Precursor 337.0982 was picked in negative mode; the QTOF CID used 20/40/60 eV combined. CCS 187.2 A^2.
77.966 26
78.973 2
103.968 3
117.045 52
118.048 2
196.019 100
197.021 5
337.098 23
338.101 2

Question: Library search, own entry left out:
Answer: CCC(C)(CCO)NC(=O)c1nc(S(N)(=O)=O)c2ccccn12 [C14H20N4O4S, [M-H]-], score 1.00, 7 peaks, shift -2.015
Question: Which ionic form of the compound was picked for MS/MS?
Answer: [M-H]-
Question: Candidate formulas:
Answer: C14H18N4O4S (+1.8 ppm), C12H20FN2O6P (+3.5 ppm), C10H18N4O9 (-5.6 ppm); 82 CHNOPSFCl formulas within 10 ppm
Question: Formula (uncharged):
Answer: C14H18N4O4S
Question: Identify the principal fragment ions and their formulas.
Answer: 196.019 C7H6N3O2S-, 117.045 C7H5N2-, 77.966 NO2S-
Question: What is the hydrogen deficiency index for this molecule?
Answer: 8
Question: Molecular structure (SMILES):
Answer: CC1(CNC(=O)c2nc(S(N)(=O)=O)c3ccccn23)CCOC1
